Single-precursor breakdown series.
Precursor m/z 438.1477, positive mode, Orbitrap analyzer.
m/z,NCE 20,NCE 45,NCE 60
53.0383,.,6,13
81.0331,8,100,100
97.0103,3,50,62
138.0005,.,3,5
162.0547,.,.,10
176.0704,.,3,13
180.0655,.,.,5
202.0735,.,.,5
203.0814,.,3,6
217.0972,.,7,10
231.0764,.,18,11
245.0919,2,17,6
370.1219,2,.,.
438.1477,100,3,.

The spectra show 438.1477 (C23H24N3O4S+) as the strongest signal at low energy, with 81.0331 (C5H5O+) taking its place at high energy.
adduct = [M+H]+
fragments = 245.0919 C13H13N2O3+, 231.0764 C12H11N2O3+, 97.0103 C5H5S+, 81.0331 C5H5O+, 53.0383 C4H5+
formula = C23H23N3O4S
smiles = COc1ccc(OC)c(-c2cc(C(=O)N(Cc3ccsc3)Cc3ccco3)n(C)n2)c1
